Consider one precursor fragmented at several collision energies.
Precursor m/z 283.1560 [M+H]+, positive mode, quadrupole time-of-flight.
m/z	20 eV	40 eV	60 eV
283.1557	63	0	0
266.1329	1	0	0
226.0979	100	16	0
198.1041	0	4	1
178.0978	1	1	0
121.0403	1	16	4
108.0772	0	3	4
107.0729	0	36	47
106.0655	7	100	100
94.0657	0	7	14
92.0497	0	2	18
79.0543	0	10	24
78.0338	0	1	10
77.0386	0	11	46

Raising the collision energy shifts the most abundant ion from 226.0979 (C13H12N3O+) to 106.0655 (C7H8N+).
FORMULA	C16H18N4O
SMILES	C=CCNC(=O)c1ccc(NCc2ccc(C)nc2)nc1
